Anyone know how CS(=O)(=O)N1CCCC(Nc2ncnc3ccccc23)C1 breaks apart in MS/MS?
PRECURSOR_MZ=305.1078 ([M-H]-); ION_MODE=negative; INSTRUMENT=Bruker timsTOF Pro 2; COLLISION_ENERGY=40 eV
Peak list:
peak_mz:93.997 | height:9 / peak_mz:117.046 | height:6 / peak_mz:144.057 | height:31 / peak_mz:158.072 | height:3 / peak_mz:225.114 | height:4
peak_mz:227.131 | height:100
